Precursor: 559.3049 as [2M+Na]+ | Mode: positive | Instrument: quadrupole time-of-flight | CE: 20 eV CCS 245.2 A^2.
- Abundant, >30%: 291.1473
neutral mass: 268.1576
formula: C17H20N2O
